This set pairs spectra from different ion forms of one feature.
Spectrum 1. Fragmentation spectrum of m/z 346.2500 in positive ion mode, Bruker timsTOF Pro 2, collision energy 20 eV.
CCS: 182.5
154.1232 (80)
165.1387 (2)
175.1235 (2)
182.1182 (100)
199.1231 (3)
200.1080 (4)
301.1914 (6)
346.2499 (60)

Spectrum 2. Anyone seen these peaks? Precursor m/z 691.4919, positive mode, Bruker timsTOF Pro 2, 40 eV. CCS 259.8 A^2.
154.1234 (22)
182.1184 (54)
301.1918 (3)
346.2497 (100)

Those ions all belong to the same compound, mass 345.2427 from 346.2500 as [M+H]+; 345.2423 from 691.4919 as [2M+H]+.
FORMULA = C20H31N3O2
FRAGMENTS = from the [M+H]+ precursor, 301.1914 C18H25N2O2+; 200.1080 C13H14NO+; 199.1231 C13H15N2+; 182.1182 C10H16NO2+; 154.1232 C9H16NO+
SMILES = Cc1cc(CN(C)C)cc(NC(=O)C2CCCN2C(=O)C(C)(C)C)c1
